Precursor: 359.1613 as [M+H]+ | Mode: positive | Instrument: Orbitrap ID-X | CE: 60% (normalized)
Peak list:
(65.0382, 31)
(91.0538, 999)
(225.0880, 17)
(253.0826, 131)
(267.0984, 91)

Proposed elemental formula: C20H18N6O
Putative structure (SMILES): COc1ccc(Nc2nc(NCc3ccccc3)c3nccnc3n2)cc1
